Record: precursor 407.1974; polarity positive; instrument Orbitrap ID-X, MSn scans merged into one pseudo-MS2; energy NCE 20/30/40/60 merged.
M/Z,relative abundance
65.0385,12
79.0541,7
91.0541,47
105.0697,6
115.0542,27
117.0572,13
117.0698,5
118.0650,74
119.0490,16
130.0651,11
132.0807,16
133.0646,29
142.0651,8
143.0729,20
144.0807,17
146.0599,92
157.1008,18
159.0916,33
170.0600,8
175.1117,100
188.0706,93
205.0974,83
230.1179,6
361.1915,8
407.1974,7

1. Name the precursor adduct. [M+H]+
2. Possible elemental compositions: C24H32ClFS (+1.0 ppm), C24H26N2O4 (+2.1 ppm), C22H31FN2S2 (-2.8 ppm), C20H30F3O3P (+4.1 ppm); 54 CHNOPSFCl formulas within 5 ppm
3. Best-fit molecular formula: C24H26N2O4
4. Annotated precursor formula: C24H27N2O4+
5. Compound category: Organic acids and derivatives / Carboxylic acids and derivatives
6. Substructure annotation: carboxylic acid; amide; benzene ring; indole
7. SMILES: CC1(C)CCc2cc(CC(=O)NC(Cc3c[nH]c4ccccc34)C(=O)O)ccc2O1
